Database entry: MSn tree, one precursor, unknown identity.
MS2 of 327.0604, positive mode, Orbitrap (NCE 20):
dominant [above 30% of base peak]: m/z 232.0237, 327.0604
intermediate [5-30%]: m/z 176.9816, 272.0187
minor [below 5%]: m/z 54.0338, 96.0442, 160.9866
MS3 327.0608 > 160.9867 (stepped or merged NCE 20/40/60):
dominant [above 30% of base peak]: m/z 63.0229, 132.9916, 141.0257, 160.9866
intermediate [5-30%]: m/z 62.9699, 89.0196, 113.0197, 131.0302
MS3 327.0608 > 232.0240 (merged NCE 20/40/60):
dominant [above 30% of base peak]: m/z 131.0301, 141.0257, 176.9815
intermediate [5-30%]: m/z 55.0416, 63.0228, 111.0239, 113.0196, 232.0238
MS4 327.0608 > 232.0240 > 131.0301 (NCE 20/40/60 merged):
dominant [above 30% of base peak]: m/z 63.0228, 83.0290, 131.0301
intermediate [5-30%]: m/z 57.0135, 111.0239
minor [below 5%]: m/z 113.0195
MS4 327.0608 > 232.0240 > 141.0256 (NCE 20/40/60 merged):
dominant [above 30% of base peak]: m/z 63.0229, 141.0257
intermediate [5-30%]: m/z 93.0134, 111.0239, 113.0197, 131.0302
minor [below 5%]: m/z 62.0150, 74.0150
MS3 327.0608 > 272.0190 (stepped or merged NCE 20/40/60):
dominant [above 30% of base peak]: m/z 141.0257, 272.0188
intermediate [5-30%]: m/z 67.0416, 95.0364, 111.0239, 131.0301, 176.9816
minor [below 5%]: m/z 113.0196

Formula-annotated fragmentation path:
C14H13F2N2O3S+ -(C8H10N2O2)-> C6H3F2OS+
C14H13F2N2O3S+ -(C5H5NO)-> C9H8F2NO2S+
adduct	[M+H]+
formula	C14H12F2N2O3S
smiles	O=S(=O)(c1cc(F)cc(F)c1)N1CC(Oc2ccncc2)C1
